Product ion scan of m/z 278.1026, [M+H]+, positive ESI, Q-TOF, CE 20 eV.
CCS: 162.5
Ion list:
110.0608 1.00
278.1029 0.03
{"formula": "C14H15NO5", "smiles": "C(=O)(O)c1ccc(OCc2nc(C)c(C)o2)c(OC)c1"}
